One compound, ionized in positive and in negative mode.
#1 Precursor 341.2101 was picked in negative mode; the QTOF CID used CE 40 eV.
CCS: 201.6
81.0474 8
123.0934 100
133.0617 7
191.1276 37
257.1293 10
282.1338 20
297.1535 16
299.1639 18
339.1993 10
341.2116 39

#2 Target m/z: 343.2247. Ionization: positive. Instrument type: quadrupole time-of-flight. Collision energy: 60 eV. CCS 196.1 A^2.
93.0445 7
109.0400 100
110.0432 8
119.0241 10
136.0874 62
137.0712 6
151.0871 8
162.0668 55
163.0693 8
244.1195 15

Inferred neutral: 342.2174 from 341.2101 as [M-H]-, 342.2174 from 343.2247 as [M+H]+
Q: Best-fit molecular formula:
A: C18H26N6O
Q: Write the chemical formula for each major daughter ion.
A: from the [M-H]- precursor, 299.1639 C15H19N6O-, 257.1293 C13H15N5O-, 123.0934 C7H11N2-, 81.0474 C4H5N2-
Q: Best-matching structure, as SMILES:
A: Cc1nn(C(C)C)cc1C(=O)Nc1ccc(N2CCN(C)CC2)nc1
